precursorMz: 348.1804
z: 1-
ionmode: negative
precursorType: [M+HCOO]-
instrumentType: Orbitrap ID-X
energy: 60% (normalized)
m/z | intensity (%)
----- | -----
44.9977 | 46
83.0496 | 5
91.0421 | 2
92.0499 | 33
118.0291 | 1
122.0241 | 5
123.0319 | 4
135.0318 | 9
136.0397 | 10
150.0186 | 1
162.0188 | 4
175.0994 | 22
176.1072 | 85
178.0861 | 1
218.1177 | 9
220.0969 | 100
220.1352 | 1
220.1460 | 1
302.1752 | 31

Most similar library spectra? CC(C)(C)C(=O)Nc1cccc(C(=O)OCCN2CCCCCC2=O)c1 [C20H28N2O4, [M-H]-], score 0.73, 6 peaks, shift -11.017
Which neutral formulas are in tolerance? C12H26N5O2P (-0.7 ppm), C16H27F2NS (-3.4 ppm), C16H24F3NO (+4.0 ppm), C18H25NO3 (-4.1 ppm); 9 CHNOPSFCl formulas within 5 ppm
Formula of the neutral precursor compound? C18H25NO3
Interpreted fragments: 220.0969 C12H14NO3-; 176.1072 C11H14NO-; 44.9977 CHO2-
Neutral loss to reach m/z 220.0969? C7H12O2
Give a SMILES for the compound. CCCCC(=O)Nc1ccc(C(=O)OC2CCCCC2)cc1
